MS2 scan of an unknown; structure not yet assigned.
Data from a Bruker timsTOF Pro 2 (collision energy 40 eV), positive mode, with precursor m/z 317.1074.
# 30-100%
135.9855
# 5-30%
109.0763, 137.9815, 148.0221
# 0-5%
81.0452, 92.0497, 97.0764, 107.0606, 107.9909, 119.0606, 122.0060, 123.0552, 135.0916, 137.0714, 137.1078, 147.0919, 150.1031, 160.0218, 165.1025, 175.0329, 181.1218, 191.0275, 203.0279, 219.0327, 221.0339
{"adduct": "[M+H]+", "neutral_mass": "316.0994", "precursor_ion": "C15H17N4O2S+", "fragments": "203.0279 C10H7N2OS+; 160.0218 C9H6NS+; 148.0221 C8H6NS+; 147.0919 C9H11N2+; 137.0714 C7H9N2O+; 135.9855 C6H2NOS+; 119.0606 C7H7N2+; 109.0763 C6H9N2+", "formula": "C15H16N4O2S", "rdbe": "10", "groups": "amide, nitrile, thiophene, pyrazole", "smiles": "CCn1cc(C2OCCC2NC(=O)c2sccc2C#N)cn1", "name": "3-cyano-N-[(2R,3S)-2-(1-ethyl-1H-pyrazol-4-yl)oxolan-3-yl]thiophene-2-carboxamide"}
